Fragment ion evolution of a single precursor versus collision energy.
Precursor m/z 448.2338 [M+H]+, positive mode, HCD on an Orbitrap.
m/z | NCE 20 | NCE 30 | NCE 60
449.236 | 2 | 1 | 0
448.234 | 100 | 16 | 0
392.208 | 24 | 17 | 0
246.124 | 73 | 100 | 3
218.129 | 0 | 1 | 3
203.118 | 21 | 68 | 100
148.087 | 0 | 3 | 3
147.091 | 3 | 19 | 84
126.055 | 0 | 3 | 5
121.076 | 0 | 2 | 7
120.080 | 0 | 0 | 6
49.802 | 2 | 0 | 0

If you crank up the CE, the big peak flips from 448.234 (C25H30N5O3+) to 203.118 (C12H15N2O+).
1. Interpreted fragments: 392.208 C22H26N5O2+; 246.124 C13H16N3O2+; 203.118 C12H15N2O+; 147.091 C9H11N2+
2. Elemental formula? C25H29N5O3
3. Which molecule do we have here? 1-(1-PROPANOYL-2,3-DIHYDRO-1H-INDOL-5-YL)-4-[4-(PYRIDIN-2-YL)PIPERAZINE-1-CARBONYL]PYRROLIDIN-2-ONE
4. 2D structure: CCC(=O)N1CCc2cc(N3CC(C(=O)N4CCN(c5ccccn5)CC4)CC3=O)ccc21
